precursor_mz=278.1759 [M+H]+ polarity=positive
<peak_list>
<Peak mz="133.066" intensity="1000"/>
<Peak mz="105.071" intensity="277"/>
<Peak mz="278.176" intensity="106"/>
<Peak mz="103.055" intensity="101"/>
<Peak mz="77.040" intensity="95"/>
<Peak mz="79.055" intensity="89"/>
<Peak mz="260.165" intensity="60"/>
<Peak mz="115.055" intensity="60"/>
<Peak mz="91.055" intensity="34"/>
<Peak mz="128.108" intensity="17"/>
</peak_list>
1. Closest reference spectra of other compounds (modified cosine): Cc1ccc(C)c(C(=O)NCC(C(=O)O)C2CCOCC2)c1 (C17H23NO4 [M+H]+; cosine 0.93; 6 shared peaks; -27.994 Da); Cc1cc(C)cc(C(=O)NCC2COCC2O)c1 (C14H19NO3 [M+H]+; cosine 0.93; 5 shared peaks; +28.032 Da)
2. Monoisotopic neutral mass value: 277.1678
3. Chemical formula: C16H23NO3
4. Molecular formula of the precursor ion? C16H24NO3+
5. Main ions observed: 133.066 C9H9O+, 105.071 C8H9+, 103.055 C8H7+, 79.055 C6H7+, 77.040 C6H5+
6. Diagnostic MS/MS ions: 91.055 = benzyl/tropylium, 77.040 = phenyl
7. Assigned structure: CCc1ccccc1C(=O)NCC(CO)C1CCOC1
8. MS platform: Bruker timsTOF Pro 2
9. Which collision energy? 20/40/60 eV combined
10. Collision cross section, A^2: 164.3
